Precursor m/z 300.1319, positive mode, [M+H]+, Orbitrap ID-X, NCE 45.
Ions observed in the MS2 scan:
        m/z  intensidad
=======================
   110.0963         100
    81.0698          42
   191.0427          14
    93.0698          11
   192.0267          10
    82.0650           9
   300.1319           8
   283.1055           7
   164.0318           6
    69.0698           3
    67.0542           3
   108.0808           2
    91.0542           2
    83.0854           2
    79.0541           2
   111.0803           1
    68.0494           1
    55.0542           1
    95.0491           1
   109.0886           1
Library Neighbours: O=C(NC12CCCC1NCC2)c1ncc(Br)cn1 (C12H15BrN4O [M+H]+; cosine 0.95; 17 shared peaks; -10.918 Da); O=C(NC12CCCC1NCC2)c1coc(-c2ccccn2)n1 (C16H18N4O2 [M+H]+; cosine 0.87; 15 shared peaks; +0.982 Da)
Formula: C14H16F3N3O
Fragments: 283.1055 C14H14F3N2O+, 191.0427 C7H6F3N2O+, 110.0963 C7H12N+, 93.0698 C7H9+, 82.0650 C5H8N+, 81.0698 C6H9+
Groups: amide; secondary amine; pyridine; pyrrolidine; trifluoromethyl
Smiles: O=C(NC12CCCC1NCC2)c1cc(C(F)(F)F)ccn1
